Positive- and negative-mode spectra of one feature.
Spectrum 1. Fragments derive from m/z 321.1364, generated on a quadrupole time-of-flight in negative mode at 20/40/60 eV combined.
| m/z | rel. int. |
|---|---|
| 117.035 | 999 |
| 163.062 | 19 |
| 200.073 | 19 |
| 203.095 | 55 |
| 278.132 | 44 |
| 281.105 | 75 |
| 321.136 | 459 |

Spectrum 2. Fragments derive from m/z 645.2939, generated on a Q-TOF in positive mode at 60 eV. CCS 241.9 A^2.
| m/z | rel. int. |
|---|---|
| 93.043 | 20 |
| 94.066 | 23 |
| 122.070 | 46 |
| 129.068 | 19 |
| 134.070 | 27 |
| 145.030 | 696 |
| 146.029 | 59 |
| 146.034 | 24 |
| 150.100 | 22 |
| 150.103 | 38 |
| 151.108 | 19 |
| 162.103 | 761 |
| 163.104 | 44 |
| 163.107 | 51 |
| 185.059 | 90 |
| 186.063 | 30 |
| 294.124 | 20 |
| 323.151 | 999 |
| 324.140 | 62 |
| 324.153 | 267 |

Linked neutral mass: 322.1437 from 321.1364 as [M-H]-, 322.1433 from 645.2939 as [2M+H]+
Formula: C18H18N4O2
Fragments: from the [M-H]- precursor, 281.105 C15H13N4O2-; 203.095 C10H11N4O-; 117.035 C8H5O-
Smiles: O=C(NCc1nnc(C2CC2)n1C1CC1)c1coc2ccccc12
